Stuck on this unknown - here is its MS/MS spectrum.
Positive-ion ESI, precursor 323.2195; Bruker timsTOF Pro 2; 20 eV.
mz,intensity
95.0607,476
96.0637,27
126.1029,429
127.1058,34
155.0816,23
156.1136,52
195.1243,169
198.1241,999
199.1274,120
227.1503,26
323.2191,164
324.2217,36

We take [M+H]+, so the intact neutral weighs 323.2195 - 1.0073 = 322.2122 Da.
For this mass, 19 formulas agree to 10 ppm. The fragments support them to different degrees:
C15H26N6O2 +1.6 ppm, 91%
C10H27ClN10 +4.2 ppm, 71%
C19H30O4 -6.8 ppm, 62%
Most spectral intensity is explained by C15H26N6O2; it sits at +1.6 ppm with RDBE 6.
Annotated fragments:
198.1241 C9H16N3O2+, loss of C6H11N3
195.1243 C9H15N4O+, loss of C6H12N2O
156.1136 C7H14N3O+, loss of C8H13N3O
126.1029 C6H12N3+, loss of C9H15N3O2
95.0607 C5H7N2+, loss of C10H20N4O2
Proposed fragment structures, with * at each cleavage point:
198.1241 *C(=O)NCCN1CCN(C(C)=O)CC1
195.1243 *CCNC(=O)N(C)Cc1cnn(C)c1
126.1029 *N(C)Cc1cnn(C)c1
95.0607 *Cc1cnn(C)c1
Structure: CC(=O)N1CCN(CCNC(=O)N(C)Cc2cnn(C)c2)CC1 (C15H26N6O2).
